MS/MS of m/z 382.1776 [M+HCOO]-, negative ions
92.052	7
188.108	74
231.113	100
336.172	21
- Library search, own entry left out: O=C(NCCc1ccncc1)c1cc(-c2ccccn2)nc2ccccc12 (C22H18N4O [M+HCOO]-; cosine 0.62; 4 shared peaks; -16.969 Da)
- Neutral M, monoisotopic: 337.1790
- Formula: C20H23N3O2
- What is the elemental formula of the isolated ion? C21H24N3O4-
- Which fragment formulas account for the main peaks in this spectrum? 336.172 C20H22N3O2-, 231.113 C13H15N2O2-, 188.108 C12H14NO-, 92.052 C6H6N-
- Suggested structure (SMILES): C(Cc1ccncc1)NC(=O)NC1CC2(CCC2)Oc2ccccc21
- MS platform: Bruker timsTOF Pro 2
- Which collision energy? 20 eV
- CCS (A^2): 197.4
